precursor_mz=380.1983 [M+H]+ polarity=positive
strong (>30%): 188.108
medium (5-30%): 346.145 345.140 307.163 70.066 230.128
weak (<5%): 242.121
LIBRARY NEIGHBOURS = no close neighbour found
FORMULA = C22H25N3O3
DIAGNOSTIC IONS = 70.066 = pyrrolinium (proline/pyrrolidine immonium)
SMILES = C1(C(=O)Nc2cccc(N(C)C(C)=O)c2)CCCN1C(=O)Cc1ccccc1
INSTRUMENT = Bruker timsTOF Pro 2
COLLISION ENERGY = 20 eV
